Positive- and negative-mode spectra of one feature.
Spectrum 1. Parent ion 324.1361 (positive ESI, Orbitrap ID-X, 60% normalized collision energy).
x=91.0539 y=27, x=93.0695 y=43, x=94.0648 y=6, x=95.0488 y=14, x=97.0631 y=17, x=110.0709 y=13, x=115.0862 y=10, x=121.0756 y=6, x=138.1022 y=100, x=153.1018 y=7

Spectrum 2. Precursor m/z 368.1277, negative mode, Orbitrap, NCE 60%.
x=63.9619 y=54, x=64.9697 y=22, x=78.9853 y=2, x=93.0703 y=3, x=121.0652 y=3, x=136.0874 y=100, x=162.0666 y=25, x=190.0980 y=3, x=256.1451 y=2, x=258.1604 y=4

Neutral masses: 323.1288 from 324.1361 as [M+H]+; 323.1295 from 368.1277 as [M+HCOO]-.
What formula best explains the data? C15H21N3O3S
What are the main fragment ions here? from the [M+H]+ precursor, 138.1022 C7H12N3+, 97.0631 C4H7N3+, 95.0488 C6H7O+, 93.0695 C7H9+, 91.0539 C7H7+
What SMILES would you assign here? Cc1c(NC(=O)C2CC23CCS(=O)(=O)CC3)n[nH]c1C1CC1
